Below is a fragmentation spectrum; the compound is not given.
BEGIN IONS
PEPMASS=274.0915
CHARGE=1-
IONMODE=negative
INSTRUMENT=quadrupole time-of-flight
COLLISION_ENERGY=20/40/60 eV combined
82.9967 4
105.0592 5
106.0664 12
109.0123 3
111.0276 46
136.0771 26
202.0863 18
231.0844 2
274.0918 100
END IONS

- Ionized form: [M-H]-
- Which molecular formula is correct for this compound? C15H17NO2S
- What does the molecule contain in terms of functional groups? amide; methoxy; benzene ring; thiophene
- SMILES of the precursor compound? COCc1cccc(NC(=O)CCc2cccs2)c1
